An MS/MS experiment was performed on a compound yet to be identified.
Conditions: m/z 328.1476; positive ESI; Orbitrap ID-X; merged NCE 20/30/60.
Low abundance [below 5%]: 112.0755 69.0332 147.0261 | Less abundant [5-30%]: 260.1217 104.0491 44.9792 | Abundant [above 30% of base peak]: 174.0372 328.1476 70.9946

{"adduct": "[M+H]+", "formula": "C18H21N3OS", "smiles": "O=C(C1CC1)N1CCN(Cc2csc(-c3ccccc3)n2)CC1"}
